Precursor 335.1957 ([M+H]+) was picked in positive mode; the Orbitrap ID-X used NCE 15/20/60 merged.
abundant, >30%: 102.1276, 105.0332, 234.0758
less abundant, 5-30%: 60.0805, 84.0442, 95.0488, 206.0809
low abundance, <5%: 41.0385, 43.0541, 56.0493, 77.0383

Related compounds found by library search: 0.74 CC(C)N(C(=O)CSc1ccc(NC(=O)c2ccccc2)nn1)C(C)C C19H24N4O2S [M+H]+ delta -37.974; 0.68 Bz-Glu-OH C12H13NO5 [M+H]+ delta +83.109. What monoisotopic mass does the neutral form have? 334.1893. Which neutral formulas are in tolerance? C11H23FN8O3 (+2.1 ppm), C18H26N2O4 (-2.5 ppm), C18H29ClF2O (+2.8 ppm), C9H25F3N8S (+2.8 ppm); 13 CHNOPSFCl formulas within 5 ppm. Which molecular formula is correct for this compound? C18H26N2O4. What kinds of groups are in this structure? carboxylic acid, amide, benzene ring. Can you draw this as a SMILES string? CCCN(CCC)C(=O)C(CCC(=O)O)NC(=O)c1ccccc1. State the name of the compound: proglumide.
